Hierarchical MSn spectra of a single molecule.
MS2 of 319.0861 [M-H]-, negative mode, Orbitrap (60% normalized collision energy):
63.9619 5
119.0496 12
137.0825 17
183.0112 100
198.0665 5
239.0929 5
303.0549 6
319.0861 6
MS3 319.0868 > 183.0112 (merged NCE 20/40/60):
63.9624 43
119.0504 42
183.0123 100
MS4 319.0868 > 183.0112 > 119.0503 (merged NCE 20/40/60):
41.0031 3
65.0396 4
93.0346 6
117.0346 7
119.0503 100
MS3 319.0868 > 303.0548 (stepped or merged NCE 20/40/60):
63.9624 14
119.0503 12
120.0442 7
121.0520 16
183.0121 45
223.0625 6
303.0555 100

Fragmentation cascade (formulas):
C14H15N4O3S- -(C6H8N4)-> C8H7O3S- -(O2S)-> C8H7O-
C14H15N4O3S- -(CH4)-> C13H11N4O3S-
formula: C14H16N4O3S
smiles: C1Cc2cc(S(=O)(=O)Nc3cnc(N(C)C)nc3)ccc2O1
